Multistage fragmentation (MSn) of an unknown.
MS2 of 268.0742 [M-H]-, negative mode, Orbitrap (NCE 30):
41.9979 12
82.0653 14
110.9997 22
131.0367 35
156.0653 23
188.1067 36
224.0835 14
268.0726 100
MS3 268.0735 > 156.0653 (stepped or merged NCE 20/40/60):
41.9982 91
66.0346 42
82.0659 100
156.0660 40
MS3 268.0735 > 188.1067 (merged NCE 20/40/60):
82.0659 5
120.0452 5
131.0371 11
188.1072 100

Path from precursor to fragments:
C13H15ClNO3- -(CHClO2)-> C12H14NO-
Formula	C13H16ClNO3
Smiles	CC(C)CC(NC(=O)c1ccccc1Cl)C(=O)O
